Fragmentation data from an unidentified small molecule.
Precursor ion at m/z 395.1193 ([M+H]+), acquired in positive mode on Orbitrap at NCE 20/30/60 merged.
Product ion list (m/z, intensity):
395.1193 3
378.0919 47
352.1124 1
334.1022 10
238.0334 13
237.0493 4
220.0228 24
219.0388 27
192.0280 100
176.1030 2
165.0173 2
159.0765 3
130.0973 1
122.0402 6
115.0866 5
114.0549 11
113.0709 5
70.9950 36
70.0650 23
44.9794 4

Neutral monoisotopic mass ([M+H]+): 395.1193 - 1.0073 = 394.1120 Da
A 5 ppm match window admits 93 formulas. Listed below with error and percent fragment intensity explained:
C10H25ClFN6O3PS +0.3 ppm, 82%
C10H19FN10O2S2 +0.6 ppm, 86%
C9H21ClF2N8O3S +1.6 ppm, 90%
C20H18F4N2S -1.7 ppm, 67%
C17H19FN4O4S +2.3 ppm, 100%
Best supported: C17H19FN4O4S, mass error +2.3 ppm, RDBE 10.
Sub-formulas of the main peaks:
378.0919 C17H17FN3O4S+, loss of ammonia (H3N)
220.0228 C11H7FNOS+, loss of C6H13N3O3
219.0388 C11H8FN2S+, loss of C6H12N2O4
192.0280 C10H7FNS+, loss of C7H13N3O4
70.0650 C4H8N+, loss of C13H12FN3O4S
Formula C17H19FN4O4S - structure NC(=O)NCCCC(NC(=O)Cc1csc(-c2ccccc2F)n1)C(=O)O.
